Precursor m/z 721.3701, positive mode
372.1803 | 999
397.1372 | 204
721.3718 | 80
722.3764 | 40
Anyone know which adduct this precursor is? [2M+Na]+. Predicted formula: C20H23N5O. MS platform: Bruker timsTOF Pro 2. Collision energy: stepped 20/40/60 eV. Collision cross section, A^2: 255.8.
